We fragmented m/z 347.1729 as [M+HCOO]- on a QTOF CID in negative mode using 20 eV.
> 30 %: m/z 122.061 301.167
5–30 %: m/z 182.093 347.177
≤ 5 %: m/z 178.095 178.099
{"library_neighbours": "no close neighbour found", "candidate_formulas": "C9H22N10S (-0.9 ppm), C16H22N4O2 (+1.4 ppm), C11H25F3N4S (-1.7 ppm); 16 CHNOPSFCl formulas within 10 ppm", "formula": "C16H22N4O2", "fragments": "301.167 C16H21N4O2-, 182.093 C8H12N3O2-, 122.061 C7H8NO-", "neutral_losses": "CH2O2 (formic acid from the adduct) to 301.167", "groups": "lactam, urea, pyridine", "smiles": "Cc1ccc(CCNC(=O)NC2CC(=O)N(C3CC3)C2)cn1"}
